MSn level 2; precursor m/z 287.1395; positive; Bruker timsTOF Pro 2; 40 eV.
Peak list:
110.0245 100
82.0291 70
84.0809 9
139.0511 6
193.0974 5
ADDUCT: [M+H]+
NEUTRAL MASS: 286.1317
PRECURSOR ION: C16H19N2O3+
FORMULA: C16H18N2O3
GROUPS: amide; benzene ring; piperidine
SMILES: Cc1cc(C(=O)N2CCC(Oc3ccccc3)CC2)on1
